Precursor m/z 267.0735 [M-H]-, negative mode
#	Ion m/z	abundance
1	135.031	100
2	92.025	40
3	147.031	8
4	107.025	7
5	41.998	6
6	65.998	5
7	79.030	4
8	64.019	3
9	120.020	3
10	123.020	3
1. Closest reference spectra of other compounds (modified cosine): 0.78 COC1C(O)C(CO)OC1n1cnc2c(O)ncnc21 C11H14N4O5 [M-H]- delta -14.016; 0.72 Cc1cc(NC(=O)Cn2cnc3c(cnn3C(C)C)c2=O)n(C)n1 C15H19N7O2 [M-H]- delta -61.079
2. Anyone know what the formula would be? C10H12N4O5
3. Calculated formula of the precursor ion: C10H11N4O5-
4. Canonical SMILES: OCC1OC(n2ncc3c(O)ncnc32)C(O)C1O
5. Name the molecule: (2R,3S,4R,5R)-2-(hydroxymethyl)-5-(4-hydroxypyrazolo[3,4-d]pyrimidin-1-yl)oxolane-3,4-diol
6. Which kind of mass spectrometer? Orbitrap ID-X
7. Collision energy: NCE 60%
